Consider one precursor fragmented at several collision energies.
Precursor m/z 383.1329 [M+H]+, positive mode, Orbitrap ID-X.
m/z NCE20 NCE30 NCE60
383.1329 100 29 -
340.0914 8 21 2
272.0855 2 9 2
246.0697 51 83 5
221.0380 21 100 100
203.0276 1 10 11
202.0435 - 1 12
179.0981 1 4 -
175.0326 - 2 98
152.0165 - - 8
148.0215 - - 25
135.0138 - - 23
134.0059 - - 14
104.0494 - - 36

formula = C20H19FN4OS
smiles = N1(C(=O)c2csc(Nc3ccccc3)n2)CCN(c2ccccc2F)CC1
